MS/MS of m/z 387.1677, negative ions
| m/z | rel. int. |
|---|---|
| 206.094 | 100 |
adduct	[M+HCOO]-
candidate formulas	C18H22N4O3 (+0.9 ppm), C13H31ClN4S2 (+4.8 ppm), C13H20F2N8O (-9.7 ppm); 49 CHNOPSFCl formulas within 10 ppm
formula	C18H22N4O3
fragments	206.094 C10H12N3O2-
smiles	COc1ccc(N2CC(C(=O)NCCCn3cccn3)CC2=O)cc1
instrument	Bruker timsTOF Pro 2
collision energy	20 eV
ccs	198.4
